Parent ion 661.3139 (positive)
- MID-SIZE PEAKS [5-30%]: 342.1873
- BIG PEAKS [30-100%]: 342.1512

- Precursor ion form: [2M+Na]+
- Formula: C13H20F3N5O
- Write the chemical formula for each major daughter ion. 342.1512 C13H20F3N5NaO+
- Instrument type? Bruker timsTOF Pro 2
- Collision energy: stepped 20/40/60 eV
- CCS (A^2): 235.4
